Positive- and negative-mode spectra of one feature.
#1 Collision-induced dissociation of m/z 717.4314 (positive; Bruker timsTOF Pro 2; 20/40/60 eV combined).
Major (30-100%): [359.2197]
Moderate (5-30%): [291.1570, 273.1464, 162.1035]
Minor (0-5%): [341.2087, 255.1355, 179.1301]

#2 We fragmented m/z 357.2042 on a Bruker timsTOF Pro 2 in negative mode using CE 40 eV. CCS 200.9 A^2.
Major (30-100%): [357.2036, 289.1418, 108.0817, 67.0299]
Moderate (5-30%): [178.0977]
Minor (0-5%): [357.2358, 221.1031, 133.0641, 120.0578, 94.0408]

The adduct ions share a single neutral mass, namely 358.2121 from 717.4314 as [2M+H]+, 358.2115 from 357.2042 as [M-H]-.
{"formula": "C18H26N6O2", "fragments": "from the [2M+H]+ precursor, 359.2197 C18H27N6O2+; 291.1570 C13H19N6O2+; 273.1464 C13H17N6O+; 179.1301 C9H15N4+; 162.1035 C9H12N3+", "smiles": "Cn1cnnc1C1CC(O)C(CNC(=O)c2ccnn2C2CCCC2)C1"}
